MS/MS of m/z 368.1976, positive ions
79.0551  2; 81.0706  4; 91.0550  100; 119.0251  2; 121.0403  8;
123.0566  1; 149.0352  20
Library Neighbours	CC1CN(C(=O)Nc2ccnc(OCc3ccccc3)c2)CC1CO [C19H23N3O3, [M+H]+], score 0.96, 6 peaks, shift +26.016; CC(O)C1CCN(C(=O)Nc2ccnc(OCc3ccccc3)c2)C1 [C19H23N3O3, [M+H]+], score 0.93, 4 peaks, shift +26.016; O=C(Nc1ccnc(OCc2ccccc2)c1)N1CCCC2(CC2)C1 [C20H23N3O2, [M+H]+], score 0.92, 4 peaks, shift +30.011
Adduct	[M+H]+
Formula	C21H25N3O3
Precursor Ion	C21H26N3O3+
Fragments	149.0352 C7H5N2O2+, 121.0403 C6H5N2O+, 91.0550 C7H7+, 81.0706 C6H9+
Rdbe	11
Smiles	O=C(Nc1ccnc(OCc2ccccc2)c1)N1CCOC2(CCCC2)C1
Instrument	Bruker timsTOF Pro 2
Collision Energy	60 eV
Ccs	194.9
